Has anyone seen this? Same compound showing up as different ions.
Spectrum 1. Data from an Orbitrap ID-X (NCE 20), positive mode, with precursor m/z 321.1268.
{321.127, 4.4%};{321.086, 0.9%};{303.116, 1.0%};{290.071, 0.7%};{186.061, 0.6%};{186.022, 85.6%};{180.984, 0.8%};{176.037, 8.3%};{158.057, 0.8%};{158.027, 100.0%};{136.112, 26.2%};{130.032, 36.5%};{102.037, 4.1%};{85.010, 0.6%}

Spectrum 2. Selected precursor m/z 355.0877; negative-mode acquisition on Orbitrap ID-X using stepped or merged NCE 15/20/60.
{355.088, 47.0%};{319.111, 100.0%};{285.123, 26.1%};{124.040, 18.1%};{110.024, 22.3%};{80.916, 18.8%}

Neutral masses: 320.1195 from 321.1268 as [M+H]+, 320.1183 from 355.0877 as [M+Cl]-.
Question: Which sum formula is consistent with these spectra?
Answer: C16H20N2O3S
Question: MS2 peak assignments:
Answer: from the [M+H]+ precursor, 186.022 C7H8NO3S+; 158.027 C6H8NO2S+; 136.112 C9H14N+; 130.032 C5H8NOS+; 102.037 C4H8NS+
Question: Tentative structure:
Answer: C(=O)(CN1C(=O)CSC(C)C1=O)Nc1c(C)cc(C)cc1C
